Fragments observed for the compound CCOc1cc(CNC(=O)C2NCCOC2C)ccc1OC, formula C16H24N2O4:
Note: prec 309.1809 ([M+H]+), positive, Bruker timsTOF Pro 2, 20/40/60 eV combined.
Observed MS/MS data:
94.0421:9[C6H6O+] 100.0766:4[C5H10NO+] 122.0373:14[C7H6O2+] 137.0609:40[C8H9O2+] 165.0928:100[C10H13O2+]
